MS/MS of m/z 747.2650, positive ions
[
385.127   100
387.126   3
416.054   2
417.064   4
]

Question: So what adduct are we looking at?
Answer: [2M+Na]+
Question: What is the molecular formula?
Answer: C20H18N4O3
Question: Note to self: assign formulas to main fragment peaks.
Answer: 385.127 C20H18N4NaO3+
Question: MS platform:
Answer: Bruker timsTOF Pro 2
Question: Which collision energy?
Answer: 20/40/60 eV combined
Question: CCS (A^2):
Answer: 261.5
